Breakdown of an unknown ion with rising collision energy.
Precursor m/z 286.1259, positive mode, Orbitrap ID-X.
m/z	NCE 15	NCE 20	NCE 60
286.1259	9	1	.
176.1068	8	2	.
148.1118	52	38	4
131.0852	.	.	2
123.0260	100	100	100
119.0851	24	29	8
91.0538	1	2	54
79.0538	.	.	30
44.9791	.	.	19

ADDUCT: [M+H-H2O]+
FRAGMENTS: 148.1118 C10H14N+; 123.0260 C7H7S+; 119.0851 C9H11+; 91.0538 C7H7+; 79.0538 C6H7+
FORMULA: C17H21NO2S
SMILES: CCC(C(=O)NCCC(O)c1cccs1)c1ccccc1
